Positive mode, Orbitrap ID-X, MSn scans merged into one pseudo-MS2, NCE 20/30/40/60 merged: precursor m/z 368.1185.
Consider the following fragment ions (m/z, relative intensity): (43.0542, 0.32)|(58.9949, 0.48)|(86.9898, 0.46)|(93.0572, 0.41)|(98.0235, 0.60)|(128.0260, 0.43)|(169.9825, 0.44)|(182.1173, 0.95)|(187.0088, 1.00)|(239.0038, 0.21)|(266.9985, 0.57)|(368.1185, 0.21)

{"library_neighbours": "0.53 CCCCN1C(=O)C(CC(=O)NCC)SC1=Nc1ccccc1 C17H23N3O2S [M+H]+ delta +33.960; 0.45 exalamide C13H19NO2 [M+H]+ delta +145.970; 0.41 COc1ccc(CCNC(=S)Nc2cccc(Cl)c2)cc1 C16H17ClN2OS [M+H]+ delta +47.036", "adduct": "[M+H]+", "formula": "C17H22ClN3O2S", "precursor_ion": "C17H23ClN3O2S+", "fragments": "187.0088 C7H8ClN2S+; 182.1173 C10H16NO2+; 98.0235 C4H4NO2+", "smiles": "CCCCCCNC(=O)CC1SC(Nc2ccc(Cl)cc2)=NC1=O"}
